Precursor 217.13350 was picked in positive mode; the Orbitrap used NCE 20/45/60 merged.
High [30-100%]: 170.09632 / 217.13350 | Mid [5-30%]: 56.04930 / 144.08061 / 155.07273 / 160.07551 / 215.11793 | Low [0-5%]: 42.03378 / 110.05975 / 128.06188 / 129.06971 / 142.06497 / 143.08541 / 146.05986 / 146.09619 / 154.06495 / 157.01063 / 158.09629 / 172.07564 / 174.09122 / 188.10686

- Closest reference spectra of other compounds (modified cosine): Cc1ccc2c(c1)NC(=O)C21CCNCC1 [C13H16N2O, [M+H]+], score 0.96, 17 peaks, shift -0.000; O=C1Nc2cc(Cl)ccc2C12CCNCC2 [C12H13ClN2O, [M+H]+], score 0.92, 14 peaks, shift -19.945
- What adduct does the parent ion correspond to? [M+H]+
- Which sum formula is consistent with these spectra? C13H16N2O
- Calculated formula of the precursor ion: C13H17N2O+
- Neutral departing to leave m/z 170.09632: CH5NO
- Substructures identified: lactam; secondary amine; benzene ring; piperidine
- Report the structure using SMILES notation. Cc1ccc2c(c1)C1(CCNCC1)C(=O)N2
